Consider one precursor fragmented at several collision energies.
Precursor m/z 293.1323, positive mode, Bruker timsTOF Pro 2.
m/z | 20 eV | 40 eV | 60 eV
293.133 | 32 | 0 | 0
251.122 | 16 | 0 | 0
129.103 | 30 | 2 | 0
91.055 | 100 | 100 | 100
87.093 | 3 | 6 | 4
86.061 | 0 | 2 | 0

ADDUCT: [M+H]+
FRAGMENTS: 251.122 C13H19N2OS+, 129.103 C6H13N2O+, 91.055 C7H7+
FORMULA: C15H20N2O2S
SMILES: C(C)(=O)N1CCN(C(=O)CSCc2ccccc2)CC1
